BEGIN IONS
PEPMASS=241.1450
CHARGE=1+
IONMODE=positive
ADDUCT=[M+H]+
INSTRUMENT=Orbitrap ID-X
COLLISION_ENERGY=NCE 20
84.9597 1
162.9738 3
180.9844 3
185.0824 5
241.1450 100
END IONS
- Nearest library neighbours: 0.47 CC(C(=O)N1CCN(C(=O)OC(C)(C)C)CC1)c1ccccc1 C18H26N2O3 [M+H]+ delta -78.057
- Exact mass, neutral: 240.1375
- Formula: C14H16N4
- Does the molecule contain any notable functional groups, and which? benzene ring, pyridine, imidazole
- Structure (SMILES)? CC(C)Cn1cnc2c(N)nc3ccccc3c21
- Library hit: Imiquimod
